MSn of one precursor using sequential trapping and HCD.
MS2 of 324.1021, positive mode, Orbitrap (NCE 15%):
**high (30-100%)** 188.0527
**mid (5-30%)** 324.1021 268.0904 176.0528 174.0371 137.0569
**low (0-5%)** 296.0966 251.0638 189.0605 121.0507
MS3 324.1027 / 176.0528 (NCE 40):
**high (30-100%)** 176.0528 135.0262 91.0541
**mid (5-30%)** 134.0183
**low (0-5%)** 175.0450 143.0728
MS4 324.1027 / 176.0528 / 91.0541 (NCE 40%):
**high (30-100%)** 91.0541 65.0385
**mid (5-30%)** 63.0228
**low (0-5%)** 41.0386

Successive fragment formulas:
C15H14N7S+, minus C5H4N6 gives C10H10NS+
ADDUCT	[M+H]+
FORMULA	C15H13N7S
SMILES	c1ccc(-c2csc(CCNc3ccc4nnnn4n3)n2)cc1
NAME	N-[2-(4-phenyl-1,3-thiazol-2-yl)ethyl]tetraazolo[1,5-b]pyridazin-6-amine
